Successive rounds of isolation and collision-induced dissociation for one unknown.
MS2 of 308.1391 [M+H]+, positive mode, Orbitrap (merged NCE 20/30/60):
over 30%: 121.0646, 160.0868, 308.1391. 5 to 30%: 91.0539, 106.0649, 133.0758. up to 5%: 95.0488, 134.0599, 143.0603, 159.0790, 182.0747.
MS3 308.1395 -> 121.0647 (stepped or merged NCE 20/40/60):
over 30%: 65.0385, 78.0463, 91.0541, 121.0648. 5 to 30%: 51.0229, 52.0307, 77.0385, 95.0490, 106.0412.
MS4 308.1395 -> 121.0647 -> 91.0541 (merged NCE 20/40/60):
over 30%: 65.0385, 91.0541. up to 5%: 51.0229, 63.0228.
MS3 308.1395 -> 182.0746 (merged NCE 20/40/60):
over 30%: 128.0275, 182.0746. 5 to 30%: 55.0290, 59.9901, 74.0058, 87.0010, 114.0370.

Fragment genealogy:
C18H18N3O2+ -(C10H9N3O)-> C8H9O+ -(CH2O)-> C7H7+
Formula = C18H17N3O2
Smiles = COc1cccc(CC(=O)Nc2ccc(-c3ccn[nH]3)cc2)c1
